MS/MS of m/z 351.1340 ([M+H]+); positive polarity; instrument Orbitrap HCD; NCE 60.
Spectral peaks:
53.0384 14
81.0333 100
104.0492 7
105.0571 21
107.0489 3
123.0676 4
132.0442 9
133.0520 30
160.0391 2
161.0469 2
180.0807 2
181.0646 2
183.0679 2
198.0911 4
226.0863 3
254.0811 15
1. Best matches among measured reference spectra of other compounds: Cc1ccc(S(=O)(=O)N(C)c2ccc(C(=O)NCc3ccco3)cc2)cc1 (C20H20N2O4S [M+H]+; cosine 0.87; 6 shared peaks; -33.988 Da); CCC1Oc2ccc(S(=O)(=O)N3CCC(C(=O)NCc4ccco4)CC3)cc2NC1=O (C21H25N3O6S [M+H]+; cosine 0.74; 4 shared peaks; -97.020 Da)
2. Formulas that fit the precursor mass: C20H18N2O4 (+0.2 ppm), C17H22ClF3O2 (+1.9 ppm), C13H20F6N2S (+4.5 ppm); 40 CHNOPSFCl formulas within 5 ppm
3. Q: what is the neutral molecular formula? C20H18N2O4
4. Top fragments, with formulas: 133.0520 C8H7NO+; 105.0571 C7H7N+; 81.0333 C5H5O+
5. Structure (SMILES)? O=C(COc1ccccc1)Nc1cccc(C(=O)NCc2ccco2)c1
